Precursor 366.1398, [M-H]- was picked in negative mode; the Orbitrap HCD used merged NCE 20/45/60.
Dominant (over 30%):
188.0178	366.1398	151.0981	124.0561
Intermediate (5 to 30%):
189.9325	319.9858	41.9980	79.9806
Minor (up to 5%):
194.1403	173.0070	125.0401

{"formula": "C16H22FN5O2S", "smiles": "Cc1nc(NCCNS(=O)(=O)c2cc(F)ccc2C)cc(N(C)C)n1"}
